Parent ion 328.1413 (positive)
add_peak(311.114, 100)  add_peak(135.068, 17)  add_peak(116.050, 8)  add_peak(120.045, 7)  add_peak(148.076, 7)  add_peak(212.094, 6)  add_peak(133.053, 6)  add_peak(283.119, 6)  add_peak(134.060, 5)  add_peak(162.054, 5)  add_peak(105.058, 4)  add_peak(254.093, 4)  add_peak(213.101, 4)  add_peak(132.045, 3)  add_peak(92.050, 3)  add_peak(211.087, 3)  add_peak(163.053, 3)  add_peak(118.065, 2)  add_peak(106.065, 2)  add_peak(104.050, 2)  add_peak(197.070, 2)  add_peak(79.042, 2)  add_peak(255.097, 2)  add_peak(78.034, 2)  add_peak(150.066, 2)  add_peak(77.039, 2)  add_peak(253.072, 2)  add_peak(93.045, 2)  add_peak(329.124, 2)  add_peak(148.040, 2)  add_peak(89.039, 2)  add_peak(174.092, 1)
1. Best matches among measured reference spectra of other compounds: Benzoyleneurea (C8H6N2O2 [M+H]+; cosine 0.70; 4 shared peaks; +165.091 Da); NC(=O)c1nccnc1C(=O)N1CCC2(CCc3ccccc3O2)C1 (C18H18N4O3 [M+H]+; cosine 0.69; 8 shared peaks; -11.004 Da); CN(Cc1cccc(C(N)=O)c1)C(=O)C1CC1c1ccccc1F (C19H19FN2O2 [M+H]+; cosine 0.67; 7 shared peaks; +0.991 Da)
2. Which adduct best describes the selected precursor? [M+H]+
3. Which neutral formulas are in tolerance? C9H23ClN7O2P (+0.3 ppm), C16H17N5O3 (+2.7 ppm), C14H19F2N5S (+3.4 ppm), C13H27ClNO4P (-7.9 ppm), C9H22N5O6P (+9.9 ppm); 41 CHNOPSFCl formulas within 10 ppm
4. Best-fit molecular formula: C16H17N5O3
5. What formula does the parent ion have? C16H18N5O3+
6. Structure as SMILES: COc1ccc(C(N)=O)cc1NCCn1nc2ccccn2c1=O
7. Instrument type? Bruker timsTOF Pro 2
8. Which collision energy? 20/40/60 eV combined
9. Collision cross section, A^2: 170.8
